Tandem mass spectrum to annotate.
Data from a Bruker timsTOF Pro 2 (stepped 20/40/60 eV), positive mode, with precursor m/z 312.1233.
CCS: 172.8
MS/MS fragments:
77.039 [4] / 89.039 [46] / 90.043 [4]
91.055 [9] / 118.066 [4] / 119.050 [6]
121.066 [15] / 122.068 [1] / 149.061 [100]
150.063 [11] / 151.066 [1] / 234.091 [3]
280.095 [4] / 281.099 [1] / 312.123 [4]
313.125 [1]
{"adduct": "[M+H]+", "formula": "C18H17NO4", "smiles": "COCc1cccc(C(=O)N2CC(C(=O)O)c3ccccc32)c1"}
